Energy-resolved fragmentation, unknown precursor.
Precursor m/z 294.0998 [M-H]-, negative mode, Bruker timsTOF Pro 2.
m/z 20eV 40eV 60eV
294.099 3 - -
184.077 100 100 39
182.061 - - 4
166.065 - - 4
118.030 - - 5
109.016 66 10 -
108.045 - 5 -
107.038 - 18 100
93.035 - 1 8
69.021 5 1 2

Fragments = 184.077 C12H10NO-, 109.016 C3HN4O-
Formula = C15H13N5O2
Smiles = O=C(Cn1cnnn1)Nc1ccccc1Oc1ccccc1
